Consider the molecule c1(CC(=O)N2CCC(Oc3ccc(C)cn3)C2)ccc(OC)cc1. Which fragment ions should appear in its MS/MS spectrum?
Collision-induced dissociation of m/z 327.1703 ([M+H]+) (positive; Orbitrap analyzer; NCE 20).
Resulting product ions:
70.0649; 1.00
110.0598; 0.20
121.0648; 0.05
162.0911; 0.08
179.1179; 0.07
218.1175; 0.70
327.1703; 0.50
